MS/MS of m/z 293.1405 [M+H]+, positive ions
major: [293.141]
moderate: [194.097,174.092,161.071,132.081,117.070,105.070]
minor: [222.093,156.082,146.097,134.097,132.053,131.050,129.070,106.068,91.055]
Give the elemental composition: C17H16N4O
Diagnostic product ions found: 91.055 = benzyl/tropylium
Hydrogen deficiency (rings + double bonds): 12
Annotation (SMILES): O=C(Cn1nnc2ccccc21)NC1CC1c1ccccc1
What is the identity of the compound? 2-(1H-1,2,3-benzotriazol-1-yl)-N-(2-phenylcyclopropyl)acetamide
Instrument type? Bruker timsTOF Pro 2
Collision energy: 20 eV
Collision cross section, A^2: 175.0
